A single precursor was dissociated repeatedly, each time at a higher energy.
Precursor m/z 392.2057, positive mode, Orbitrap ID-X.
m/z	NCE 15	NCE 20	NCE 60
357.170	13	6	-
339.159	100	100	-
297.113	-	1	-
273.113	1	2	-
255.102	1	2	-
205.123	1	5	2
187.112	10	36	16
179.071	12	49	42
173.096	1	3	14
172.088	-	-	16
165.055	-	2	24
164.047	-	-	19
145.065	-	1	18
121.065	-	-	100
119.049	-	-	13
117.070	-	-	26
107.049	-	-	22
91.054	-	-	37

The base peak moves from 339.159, C21H23O4+, at the lowest energy to 121.065, C8H9O+, at the highest.
Question: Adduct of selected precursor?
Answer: [M+NH4]+
Question: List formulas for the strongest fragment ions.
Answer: 357.170 C21H25O5+; 339.159 C21H23O4+; 187.112 C13H15O+; 179.071 C10H11O3+; 173.096 C12H13O+; 172.088 C12H12O+; 165.055 C9H9O3+; 164.047 C9H8O3+
Question: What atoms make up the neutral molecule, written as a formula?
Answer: C21H26O6
Question: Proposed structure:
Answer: O(CC(O)C(C)(C)O)c1ccc(CCc2cc(OC)c3c(c2)OCO3)cc1
Question: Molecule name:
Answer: 1-[4-[2-(7-methoxy-1,3-benzodioxol-5-yl)ethyl]phenoxy]-3-methylbutane-2,3-diol
